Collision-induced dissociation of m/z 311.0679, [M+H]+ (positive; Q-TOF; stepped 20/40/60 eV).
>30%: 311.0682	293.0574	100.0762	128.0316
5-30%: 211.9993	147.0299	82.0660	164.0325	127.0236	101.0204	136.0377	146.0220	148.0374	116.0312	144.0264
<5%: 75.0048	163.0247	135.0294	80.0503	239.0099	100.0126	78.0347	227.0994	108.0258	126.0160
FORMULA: C11H13F3N2O3S
FRAGMENTS: 293.0574 C11H12F3N2O2S+, 211.9993 C6H5F3NO2S+, 146.0220 C6H3F3N+, 100.0762 C5H10NO+, 82.0660 C5H8N+
NEUTRAL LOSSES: H2O (water) to 293.0574
GROUPS: alcohol, sulfonamide, pyridine, piperidine, trifluoromethyl
SMILES: n1cc(S(=O)(=O)N2CCCC(O)C2)ccc1C(F)(F)F
